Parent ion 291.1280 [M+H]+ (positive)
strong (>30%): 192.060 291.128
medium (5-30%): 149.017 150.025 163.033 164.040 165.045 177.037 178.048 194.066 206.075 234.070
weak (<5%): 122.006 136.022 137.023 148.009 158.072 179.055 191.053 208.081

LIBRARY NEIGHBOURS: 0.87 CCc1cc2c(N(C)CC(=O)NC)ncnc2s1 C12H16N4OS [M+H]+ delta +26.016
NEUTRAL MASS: 290.1201
FORMULA: C14H18N4OS
FRAGMENTS: 234.070 C11H12N3OS+; 206.075 C10H12N3S+; 192.060 C9H10N3S+; 164.040 C8H8N2S+; 163.033 C8H7N2S+; 150.025 C7H6N2S+; 149.017 C7H5N2S+; 148.009 C7H4N2S+
SMILES: c1c(CC)sc2ncnc(N(C)CC(=O)NC3CC3)c12
INSTRUMENT: Bruker timsTOF Pro 2
COLLISION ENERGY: 20/40/60 eV combined
CCS: 169.4
